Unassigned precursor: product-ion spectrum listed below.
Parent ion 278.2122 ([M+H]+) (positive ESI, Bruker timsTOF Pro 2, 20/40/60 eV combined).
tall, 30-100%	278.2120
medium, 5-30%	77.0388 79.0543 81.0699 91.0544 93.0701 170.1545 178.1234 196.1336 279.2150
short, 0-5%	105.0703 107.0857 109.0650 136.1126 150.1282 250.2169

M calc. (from [M+H]+): 278.2122 - 1.0073 = 277.2049 Da
Formula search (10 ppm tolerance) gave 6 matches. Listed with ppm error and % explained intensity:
C10H27N7S +0.2 ppm, 19%
C14H28FNO3 -1.4 ppm, 8%
C17H27NO2 +2.7 ppm, 81%
C10H24FN7O +8.2 ppm, 27%
C14H31NO2S -9.5 ppm, 8%
The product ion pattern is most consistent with C17H27NO2 (mass error +2.7 ppm, RDBE 5).
Which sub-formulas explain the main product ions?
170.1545 C10H20NO+, loss of C7H8O
93.0701 C7H9+, loss of C10H19NO2
81.0699 C6H9+, loss of C11H19NO2
79.0543 C6H7+, loss of C11H21NO2
77.0388 C6H5+, loss of C11H23NO2
Q: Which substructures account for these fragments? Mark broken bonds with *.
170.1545 *N1CCC2(CCC(O)CC2)CC1
81.0699 *C1CC1C1CC1
79.0543 *C1CC1C1CC1
The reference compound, O=C(C1CC1C1CC1)N1CCC2(CCC(O)CC2)CC1, has the formula C17H27NO2.
